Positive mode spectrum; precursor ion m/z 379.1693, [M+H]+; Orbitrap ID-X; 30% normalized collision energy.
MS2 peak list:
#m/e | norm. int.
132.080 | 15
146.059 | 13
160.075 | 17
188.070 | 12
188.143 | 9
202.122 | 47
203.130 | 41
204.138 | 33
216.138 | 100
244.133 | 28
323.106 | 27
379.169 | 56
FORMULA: C19H26N2O4S
NAME: EiM08-38392
SMILES: CC(C)CCn1ccc2c(OCC(=O)NC3CCS(=O)(=O)C3)cccc21
